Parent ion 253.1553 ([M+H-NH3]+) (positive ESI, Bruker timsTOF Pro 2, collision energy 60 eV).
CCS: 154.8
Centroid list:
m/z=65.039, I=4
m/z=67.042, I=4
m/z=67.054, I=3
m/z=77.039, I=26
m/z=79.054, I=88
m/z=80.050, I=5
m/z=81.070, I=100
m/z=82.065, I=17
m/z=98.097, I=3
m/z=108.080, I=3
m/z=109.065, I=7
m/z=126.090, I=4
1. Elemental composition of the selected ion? C13H21N2O3+
2. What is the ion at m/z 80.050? C5H6N+
3. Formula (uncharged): C13H23N3O3
4. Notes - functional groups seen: amide; urea
5. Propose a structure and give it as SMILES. O=C(NCC1CCCO1)NC1CCCCC1C(N)=O
